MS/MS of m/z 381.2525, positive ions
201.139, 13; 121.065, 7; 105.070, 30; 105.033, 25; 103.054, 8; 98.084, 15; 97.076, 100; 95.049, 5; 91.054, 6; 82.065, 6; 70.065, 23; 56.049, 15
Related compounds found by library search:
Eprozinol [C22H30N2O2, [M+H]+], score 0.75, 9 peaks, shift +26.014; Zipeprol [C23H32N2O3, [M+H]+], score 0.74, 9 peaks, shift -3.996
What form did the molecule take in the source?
[M+H]+
Which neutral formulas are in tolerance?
C24H32N2O2 (-3.0 ppm), C17H37N2O5P (+3.2 ppm), C16H34ClFN6O (-3.8 ppm), C20H28N8 (+4.0 ppm); 17 CHNOPSFCl formulas within 5 ppm
Formula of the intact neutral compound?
C24H32N2O2
Q: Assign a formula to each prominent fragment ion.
105.070 C8H9+, 105.033 C7H5O+, 97.076 C5H9N2+
Which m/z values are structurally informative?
105.033 = benzoyl; 91.054 = benzyl/tropylium
Identify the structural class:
Carbonyl compounds
What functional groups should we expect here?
ketone, tertiary amine, benzene ring, piperazine
Which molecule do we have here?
Eprazinone
Connectivity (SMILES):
CCOC(CN1CCN(CC(C)C(=O)c2ccccc2)CC1)c1ccccc1
Which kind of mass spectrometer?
Orbitrap ID-X
Which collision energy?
NCE 60%
